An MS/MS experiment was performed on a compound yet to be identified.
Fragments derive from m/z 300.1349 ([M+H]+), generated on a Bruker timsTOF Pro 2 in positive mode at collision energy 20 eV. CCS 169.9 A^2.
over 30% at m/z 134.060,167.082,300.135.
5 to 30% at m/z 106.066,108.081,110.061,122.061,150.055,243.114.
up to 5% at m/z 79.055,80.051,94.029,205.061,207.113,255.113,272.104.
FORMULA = C16H17N3O3
SMILES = NC(=O)COc1cccc(NC(=O)c2cc[nH]c2C2CC2)c1
